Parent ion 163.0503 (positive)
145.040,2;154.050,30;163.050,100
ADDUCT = [M+H]+
CANDIDATE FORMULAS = C8H6N2O2 (+0.6 ppm)
FORMULA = C8H6N2O2
PRECURSOR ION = C8H7N2O2+
NAME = IMIDAZO[1,5-A]PYRIDINE-7-CARBOXYLIC ACID
SMILES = O=C(O)c1ccn2cncc2c1
INSTRUMENT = Orbitrap ID-X
COLLISION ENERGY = 20% (normalized)
